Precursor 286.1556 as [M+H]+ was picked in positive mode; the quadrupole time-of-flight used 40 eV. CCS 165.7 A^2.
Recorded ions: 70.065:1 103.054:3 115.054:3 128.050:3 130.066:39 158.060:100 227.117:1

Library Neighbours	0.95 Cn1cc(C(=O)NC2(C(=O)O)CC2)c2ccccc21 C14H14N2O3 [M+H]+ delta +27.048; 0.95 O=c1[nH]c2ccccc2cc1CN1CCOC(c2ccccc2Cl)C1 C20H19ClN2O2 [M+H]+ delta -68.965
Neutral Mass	285.1477
Candidate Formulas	C7H21FN7O2P (+1.7 ppm), C16H19N3O2 (+2.1 ppm), C8H23N5O4S (+4.4 ppm), C9H16FN9O (+7.5 ppm), C12H25ClFNO3 (-8.3 ppm); 21 CHNOPSFCl formulas within 10 ppm
Formula	C16H19N3O2
Rdbe	9
Smiles	c1c(CN2CCCC2C(=O)NC)c(=O)[nH]c2ccccc12
